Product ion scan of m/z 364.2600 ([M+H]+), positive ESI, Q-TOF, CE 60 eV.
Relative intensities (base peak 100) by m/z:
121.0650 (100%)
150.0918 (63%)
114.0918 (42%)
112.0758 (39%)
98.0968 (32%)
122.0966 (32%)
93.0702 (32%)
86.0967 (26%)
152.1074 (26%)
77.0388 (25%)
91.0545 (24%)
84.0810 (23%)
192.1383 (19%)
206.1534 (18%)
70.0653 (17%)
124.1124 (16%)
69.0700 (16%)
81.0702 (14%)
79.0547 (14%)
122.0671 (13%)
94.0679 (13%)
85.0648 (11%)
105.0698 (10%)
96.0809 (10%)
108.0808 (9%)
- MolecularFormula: C20H33N3O3
- SMILES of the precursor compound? O=C(CN1CCC2(CC1)CC2C(=O)N1CCCCC1)NCC1CCCO1
